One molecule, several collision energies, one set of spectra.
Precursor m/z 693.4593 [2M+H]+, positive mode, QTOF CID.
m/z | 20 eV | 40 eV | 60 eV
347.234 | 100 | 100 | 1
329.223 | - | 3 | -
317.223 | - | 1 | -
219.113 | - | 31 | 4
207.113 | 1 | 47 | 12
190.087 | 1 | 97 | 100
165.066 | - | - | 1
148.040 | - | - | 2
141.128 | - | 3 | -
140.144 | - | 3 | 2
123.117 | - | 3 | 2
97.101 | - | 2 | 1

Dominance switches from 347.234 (C20H31N2O3+) to 190.087 (C11H12NO2+) across the collision energy range.
1. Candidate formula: C20H30N2O3
2. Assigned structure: CC(C)(C)C1OCCC1CNC(=O)c1ccc(C(=O)NC(C)C)cc1
